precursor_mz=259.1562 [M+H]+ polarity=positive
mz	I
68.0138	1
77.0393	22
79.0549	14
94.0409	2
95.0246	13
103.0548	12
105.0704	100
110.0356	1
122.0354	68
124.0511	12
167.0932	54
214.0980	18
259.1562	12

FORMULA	C14H18N4O
PRECURSOR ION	C14H19N4O+
FRAGMENTS	214.0980 C12H12N3O+; 167.0932 C7H11N4O+; 122.0354 C5H4N3O+; 105.0704 C8H9+; 103.0548 C8H7+; 95.0246 C4H3N2O+; 79.0549 C6H7+; 77.0393 C6H5+
RDBE	8
SMILES	Cc1ccccc1CNc1[nH]ncc1C(=O)N(C)C
NAME	N,N-dimethyl-5-{[(2-methylphenyl)methyl]amino}-1H-pyrazole-4-carboxamide
INSTRUMENT	Bruker timsTOF Pro 2
COLLISION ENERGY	stepped 20/40/60 eV
CCS	161.9
